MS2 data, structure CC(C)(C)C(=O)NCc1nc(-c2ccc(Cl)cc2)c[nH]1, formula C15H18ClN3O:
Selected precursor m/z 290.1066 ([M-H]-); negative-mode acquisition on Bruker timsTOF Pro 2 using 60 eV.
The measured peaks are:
100.0767 100 C5H10NO-
141.0477 3
177.0228 7 C9H6ClN2-
